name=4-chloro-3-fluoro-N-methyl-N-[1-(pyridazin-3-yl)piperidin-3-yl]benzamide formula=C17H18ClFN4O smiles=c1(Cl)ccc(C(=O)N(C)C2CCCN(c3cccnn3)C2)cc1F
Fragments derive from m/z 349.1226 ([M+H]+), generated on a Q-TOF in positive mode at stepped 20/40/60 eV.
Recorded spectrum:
weak, ≤ 5 %: 81.0457
medium, 5–30 %: 120.0564,128.9907 [C6H3ClF+],134.0721,156.9869 [C7H3ClFO+]
strong, > 30 %: 108.0562 [C5H6N3+],162.1033,349.1236 [C17H19ClFN4O+]
Ion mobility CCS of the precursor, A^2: 180.1
